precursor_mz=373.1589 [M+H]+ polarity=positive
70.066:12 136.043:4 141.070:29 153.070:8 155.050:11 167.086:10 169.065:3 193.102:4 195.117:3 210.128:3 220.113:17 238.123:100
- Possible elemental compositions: C20H24N2O3S (+2.3 ppm), C10H25FN8O2S2 (-2.6 ppm), C16H30ClFO4S (-5.7 ppm); 94 CHNOPSFCl formulas within 10 ppm
- Give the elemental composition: C20H24N2O3S
- Which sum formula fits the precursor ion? C20H25N2O3S+
- Fragmentation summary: 238.123 C16H16NO+; 220.113 C16H14N+; 141.070 C11H9+
- SMILES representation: O=C(NC1CCS(=O)(=O)C1)N1CCCC1Cc1cccc2ccccc12
- Instrument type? Bruker timsTOF Pro 2
- Which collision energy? 40 eV
- CCS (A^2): 180.6
